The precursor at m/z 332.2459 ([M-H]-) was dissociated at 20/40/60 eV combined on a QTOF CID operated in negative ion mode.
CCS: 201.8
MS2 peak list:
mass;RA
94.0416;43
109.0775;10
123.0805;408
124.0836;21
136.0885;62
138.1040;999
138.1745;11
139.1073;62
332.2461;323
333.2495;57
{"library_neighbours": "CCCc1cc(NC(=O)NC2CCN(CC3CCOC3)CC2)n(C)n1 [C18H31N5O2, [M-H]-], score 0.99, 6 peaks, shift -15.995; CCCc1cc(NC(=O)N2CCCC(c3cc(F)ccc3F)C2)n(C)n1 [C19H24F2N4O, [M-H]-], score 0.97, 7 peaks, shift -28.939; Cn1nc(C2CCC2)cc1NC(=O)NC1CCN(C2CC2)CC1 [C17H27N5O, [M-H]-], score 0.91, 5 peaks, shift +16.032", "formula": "C18H31N5O", "rdbe": "6", "smiles": "n1c(CCC)cc(NC(=O)NC2CCN(CC3CCCC3)C2)n1C"}
